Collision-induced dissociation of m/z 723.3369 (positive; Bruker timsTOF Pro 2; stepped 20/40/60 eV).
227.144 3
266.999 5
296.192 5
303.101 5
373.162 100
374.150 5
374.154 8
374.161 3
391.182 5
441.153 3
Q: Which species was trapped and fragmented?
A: [2M+Na]+
Q: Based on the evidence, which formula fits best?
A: C20H22N4O2
Q: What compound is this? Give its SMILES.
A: CCOc1ncccc1C(=O)N1CCCC(c2nc3ccccc3[nH]2)C1
